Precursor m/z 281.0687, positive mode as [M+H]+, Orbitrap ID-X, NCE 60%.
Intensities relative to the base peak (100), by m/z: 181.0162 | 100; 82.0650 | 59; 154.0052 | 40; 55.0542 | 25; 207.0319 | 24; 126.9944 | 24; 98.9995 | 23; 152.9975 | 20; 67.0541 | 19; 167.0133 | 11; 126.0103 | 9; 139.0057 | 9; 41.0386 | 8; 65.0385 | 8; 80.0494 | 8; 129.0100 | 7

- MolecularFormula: C13H13ClN2O3
- Structure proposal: O=C(O)C1CCN(c2noc3ccc(Cl)cc23)CC1
